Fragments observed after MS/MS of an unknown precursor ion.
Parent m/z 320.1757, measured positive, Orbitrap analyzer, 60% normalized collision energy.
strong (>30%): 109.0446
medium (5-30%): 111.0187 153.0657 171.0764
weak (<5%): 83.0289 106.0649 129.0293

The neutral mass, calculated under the [M+H]+ assumption, is 320.1757 - 1.0073 = 319.1684 Da.
Got 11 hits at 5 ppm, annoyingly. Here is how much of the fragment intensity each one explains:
C12H23ClFN7 -1.0 ppm, 68%
C10H19F2N9O +1.1 ppm, 68%
C17H22FN3O2 -3.7 ppm, 94%
C15H21F4N3 +4.0 ppm, 68%
C13H18FN9 +4.7 ppm, 68%
The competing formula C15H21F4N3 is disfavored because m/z 153.0657, explained by C17H22FN3O2 as C7H9N2O2+, is not a subformula ion of it.
Since C17H22FN3O2 explains more fragment intensity than any rival, it was chosen (-3.7 ppm, RDBE 8).
Fragment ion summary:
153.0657 C7H9N2O2+, loss of C10H14FN
109.0446 C7H6F+, loss of C10H17N3O2; fluorobenzyl
Cleavage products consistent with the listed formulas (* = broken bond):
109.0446 *Cc1ccc(F)cc1
It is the C17H22FN3O2 compound drawn as CCCOc1nn(CCC)cc1C(=O)NCc1ccc(F)cc1.
